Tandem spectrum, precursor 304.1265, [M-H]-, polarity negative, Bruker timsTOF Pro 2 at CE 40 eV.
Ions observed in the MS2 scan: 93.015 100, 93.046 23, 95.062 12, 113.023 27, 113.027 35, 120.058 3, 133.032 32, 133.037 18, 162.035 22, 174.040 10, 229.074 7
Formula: C16H17F2N3O
Smiles: CCn1cc(C(=O)NC(c2cc(F)ccc2F)C2CC2)cn1
Name: N-[cyclopropyl(2,5-difluorophenyl)methyl]-1-ethyl-1H-pyrazole-4-carboxamide
